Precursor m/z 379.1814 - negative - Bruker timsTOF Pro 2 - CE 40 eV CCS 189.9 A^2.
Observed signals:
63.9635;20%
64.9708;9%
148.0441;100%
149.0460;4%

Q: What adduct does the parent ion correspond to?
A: [M-H]-
Q: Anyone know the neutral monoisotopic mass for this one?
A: 380.1882
Q: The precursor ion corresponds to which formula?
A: C18H27N4O3S-
Q: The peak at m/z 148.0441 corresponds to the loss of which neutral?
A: C13H17N3O
Q: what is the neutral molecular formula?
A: C18H28N4O3S
Q: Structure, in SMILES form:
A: CN(C)c1ncccc1C(=O)N1CCCC(S(=O)(=O)NC2CCCC2)C1
